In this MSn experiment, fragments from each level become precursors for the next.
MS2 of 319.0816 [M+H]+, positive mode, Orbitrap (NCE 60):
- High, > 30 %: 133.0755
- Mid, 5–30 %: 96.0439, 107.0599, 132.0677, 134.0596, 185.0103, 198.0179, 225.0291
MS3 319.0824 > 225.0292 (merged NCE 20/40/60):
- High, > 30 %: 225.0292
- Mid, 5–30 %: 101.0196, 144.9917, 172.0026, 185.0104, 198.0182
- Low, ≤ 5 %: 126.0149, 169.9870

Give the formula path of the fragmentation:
C15H13F2N4S+ -(C5H6N2)-> C10H7F2N2S+
Q: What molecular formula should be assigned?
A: C15H12F2N4S
Q: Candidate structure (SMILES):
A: c1ccnc(N2CC(Nc3nc4c(F)cc(F)cc4s3)C2)c1
Q: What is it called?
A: 4,6-difluoro-N-[1-(pyridin-2-yl)azetidin-3-yl]-1,3-benzothiazol-2-amine
